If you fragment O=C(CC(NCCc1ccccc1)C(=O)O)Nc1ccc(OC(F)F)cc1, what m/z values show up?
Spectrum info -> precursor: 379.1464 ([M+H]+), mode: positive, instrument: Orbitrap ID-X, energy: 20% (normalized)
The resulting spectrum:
strong (>30%): 132.0807 178.0863 379.1465
medium (5-30%): 105.0699 202.0678 220.0972 222.0336 333.1416
weak (<5%): 264.0430
